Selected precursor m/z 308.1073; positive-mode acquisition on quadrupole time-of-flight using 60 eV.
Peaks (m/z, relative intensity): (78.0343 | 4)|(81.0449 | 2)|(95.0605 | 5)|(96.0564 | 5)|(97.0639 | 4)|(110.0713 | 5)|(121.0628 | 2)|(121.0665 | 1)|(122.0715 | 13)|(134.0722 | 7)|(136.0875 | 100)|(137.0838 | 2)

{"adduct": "[M+H]+", "neutral_mass": "307.0991", "precursor_ion": "C14H18N3O3S+", "fragments": "136.0875 C7H10N3+, 134.0722 C7H8N3+, 122.0715 C6H8N3+, 110.0713 C5H8N3+, 96.0564 C4H6N3+", "formula": "C14H17N3O3S", "rdbe": "8", "groups": "sulfone, benzene ring", "smiles": "Cc1cccc(OCc2nnc3n2CCS(=O)(=O)CC3)c1", "name": "3-[(3-methylphenoxy)methyl]-5H,6H,8H,9H-7lambda6-[1,2,4]triazolo[4,3-d][1,4]thiazepine-7,7-dione"}
